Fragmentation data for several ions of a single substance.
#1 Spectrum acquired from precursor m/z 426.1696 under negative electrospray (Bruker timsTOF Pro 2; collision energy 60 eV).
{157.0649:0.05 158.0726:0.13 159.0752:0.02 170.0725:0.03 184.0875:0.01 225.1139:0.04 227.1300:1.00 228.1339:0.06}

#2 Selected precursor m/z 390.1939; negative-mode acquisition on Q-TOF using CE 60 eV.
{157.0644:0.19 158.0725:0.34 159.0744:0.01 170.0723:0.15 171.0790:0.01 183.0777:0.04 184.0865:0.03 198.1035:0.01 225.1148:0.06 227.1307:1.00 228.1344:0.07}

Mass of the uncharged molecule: 391.2002 from 426.1696 as [M+Cl]-, 391.2012 from 390.1939 as [M-H]-.
formula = C22H25N5O2
fragments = from the [M+Cl]- precursor, 227.1300 C13H15N4-, 225.1139 C13H13N4-, 158.0726 C9H8N3-
smiles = O=C(NCc1cccc(CO)c1)N1CCCC(c2n[nH]c(-c3ccccc3)n2)C1
